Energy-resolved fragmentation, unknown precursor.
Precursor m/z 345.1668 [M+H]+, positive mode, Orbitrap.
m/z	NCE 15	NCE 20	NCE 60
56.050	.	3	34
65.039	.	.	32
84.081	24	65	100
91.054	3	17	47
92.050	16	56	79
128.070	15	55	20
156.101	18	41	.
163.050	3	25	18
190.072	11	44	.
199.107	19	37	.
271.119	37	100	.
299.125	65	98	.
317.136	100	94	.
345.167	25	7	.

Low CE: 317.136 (C14H17N6O3+) most intense. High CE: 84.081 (C5H10N+) most intense.
formula: C16H20N6O3
smiles: N(C(=O)c1nnn(-c2ccccc2)n1)C1CCN(C(=O)OCC)CC1
